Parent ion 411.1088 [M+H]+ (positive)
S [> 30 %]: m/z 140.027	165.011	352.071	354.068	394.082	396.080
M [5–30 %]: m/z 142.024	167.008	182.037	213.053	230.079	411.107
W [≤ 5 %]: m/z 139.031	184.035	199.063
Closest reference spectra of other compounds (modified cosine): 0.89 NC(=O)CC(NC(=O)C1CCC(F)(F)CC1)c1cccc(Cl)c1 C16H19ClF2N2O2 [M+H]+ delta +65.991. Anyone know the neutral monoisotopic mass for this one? 410.1009. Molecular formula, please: C20H18ClF3N2O2. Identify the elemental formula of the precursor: C20H19ClF3N2O2+. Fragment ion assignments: 394.082 C20H16ClF3NO2+; 352.071 C18H14ClF3NO+; 230.079 C11H11F3NO+; 213.053 C11H8F3O+; 199.063 C9H12ClN2O+; 182.037 C9H9ClNO+; 165.011 C9H6ClO+; 140.027 C7H7ClN+. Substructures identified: amide, benzene ring, trifluoromethyl, aryl chloride. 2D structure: NC(=O)CC(NC(=O)C1CC1c1ccc(C(F)(F)F)cc1)c1cccc(Cl)c1. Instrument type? Bruker timsTOF Pro 2. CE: 20 eV. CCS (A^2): 203.4.
